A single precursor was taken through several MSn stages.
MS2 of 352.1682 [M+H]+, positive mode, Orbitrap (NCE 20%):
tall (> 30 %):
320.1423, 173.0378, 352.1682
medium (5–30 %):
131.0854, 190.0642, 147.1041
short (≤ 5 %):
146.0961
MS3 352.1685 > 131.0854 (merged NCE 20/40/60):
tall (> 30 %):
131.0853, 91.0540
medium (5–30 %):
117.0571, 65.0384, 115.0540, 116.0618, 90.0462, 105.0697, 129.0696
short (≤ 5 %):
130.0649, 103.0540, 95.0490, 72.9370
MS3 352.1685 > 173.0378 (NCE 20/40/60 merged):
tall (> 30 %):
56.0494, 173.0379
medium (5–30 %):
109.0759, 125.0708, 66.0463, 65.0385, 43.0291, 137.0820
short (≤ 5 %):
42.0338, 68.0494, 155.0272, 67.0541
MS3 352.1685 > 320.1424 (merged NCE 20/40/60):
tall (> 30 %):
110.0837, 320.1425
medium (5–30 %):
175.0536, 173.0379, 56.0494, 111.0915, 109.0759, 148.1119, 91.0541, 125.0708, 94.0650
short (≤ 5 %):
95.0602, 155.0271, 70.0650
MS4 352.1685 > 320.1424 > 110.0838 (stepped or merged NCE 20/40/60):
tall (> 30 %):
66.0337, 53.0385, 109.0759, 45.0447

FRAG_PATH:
C17H26N3O3S+ -(C7H15N3O3S)-> C10H11+
C17H26N3O3S+ -(C11H17NO)-> C6H9N2O2S+
C17H26N3O3S+ -(CH4O)-> C16H22N3O2S+ -(C10H12NO2S)-> C6H10N2+
{"formula": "C17H25N3O3S", "smiles": "CCC(CNS(=O)(=O)c1c(C)nn(C)c1C)(OC)c1ccccc1"}
